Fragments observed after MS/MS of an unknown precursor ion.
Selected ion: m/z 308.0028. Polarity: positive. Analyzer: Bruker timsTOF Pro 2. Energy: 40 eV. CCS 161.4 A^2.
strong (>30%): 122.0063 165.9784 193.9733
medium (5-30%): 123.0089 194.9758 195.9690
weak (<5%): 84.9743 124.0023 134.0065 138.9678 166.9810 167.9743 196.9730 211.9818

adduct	[M+H]+
formula	C11H8F3NO2S2
smiles	CC(OC(=O)c1csc(-c2cccs2)n1)C(F)(F)F
name	1,1,1-trifluoropropan-2-yl 2-(thiophen-2-yl)-1,3-thiazole-4-carboxylate
